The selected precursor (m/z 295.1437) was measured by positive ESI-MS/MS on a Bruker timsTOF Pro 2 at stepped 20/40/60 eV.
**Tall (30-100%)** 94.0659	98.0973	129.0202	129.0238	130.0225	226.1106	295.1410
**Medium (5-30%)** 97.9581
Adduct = [M+H]+
Precursor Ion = C13H20ClN6+
Formula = C13H19ClN6
Rdbe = 7
Smiles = Cn1ncc(Cl)c1CN1CCC(Cn2ccnn2)CC1
